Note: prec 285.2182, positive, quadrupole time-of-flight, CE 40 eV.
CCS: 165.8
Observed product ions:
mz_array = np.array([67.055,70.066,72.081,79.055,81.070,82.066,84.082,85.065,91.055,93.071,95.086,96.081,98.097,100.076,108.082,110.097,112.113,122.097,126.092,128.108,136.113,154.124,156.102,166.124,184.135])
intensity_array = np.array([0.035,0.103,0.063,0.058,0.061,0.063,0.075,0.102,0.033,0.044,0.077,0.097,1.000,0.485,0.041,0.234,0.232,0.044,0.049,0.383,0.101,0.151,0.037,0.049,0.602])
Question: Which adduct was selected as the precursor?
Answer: [M+H]+
Question: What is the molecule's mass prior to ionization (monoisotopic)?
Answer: 284.2100
Question: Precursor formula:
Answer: C15H29N2O3+
Question: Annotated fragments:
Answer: 184.135 C10H18NO2+, 128.108 C7H14NO+, 110.097 C7H12N+, 100.076 C5H10NO+, 98.097 C6H12N+
Question: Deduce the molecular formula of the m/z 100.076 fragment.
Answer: C5H10NO+
Question: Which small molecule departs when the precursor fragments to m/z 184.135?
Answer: C5H11NO
Question: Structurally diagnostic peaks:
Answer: 100.076 = methylene-morpholinium
Question: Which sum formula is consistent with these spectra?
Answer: C15H28N2O3
Question: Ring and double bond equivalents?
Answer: 3
Question: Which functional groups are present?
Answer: alcohol, secondary amine, tertiary amine, morpholine
Question: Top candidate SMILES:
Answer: CN1C2(CCC2)COCC1(CO)CNCC1(O)CCC1
